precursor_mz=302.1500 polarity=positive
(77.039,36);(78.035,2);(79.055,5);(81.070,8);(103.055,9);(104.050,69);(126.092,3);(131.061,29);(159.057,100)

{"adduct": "[M+H]+", "formula": "C16H19N3O3", "precursor_ion": "C16H20N3O3+", "diagnostic_ions": "77.039 = phenyl", "smiles": "Cc1ccc2[nH]nc(C(=O)NC3CCC(C(=O)O)CC3)c2c1", "instrument": "Bruker timsTOF Pro 2", "collision_energy": "60 eV", "ccs": "261.9"}
